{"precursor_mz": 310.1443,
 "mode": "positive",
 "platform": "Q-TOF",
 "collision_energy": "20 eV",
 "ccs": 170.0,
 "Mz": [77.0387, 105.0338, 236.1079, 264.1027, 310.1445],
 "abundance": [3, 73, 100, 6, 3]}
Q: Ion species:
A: [M+H]+
Q: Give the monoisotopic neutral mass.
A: 309.1365
Q: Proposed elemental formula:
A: C19H19NO3
Q: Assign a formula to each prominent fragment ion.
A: 264.1027 C17H14NO2+, 236.1079 C16H14NO+, 105.0338 C7H5O+
Q: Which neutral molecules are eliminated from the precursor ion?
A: C2H6O (ethanol) to 264.1027
Q: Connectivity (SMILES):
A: CCOC(=O)C1(NC(=O)c2ccccc2)Cc2ccccc2C1
Q: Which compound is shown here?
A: ethyl 2-benzamido-2,3-dihydro-1H-indene-2-carboxylate
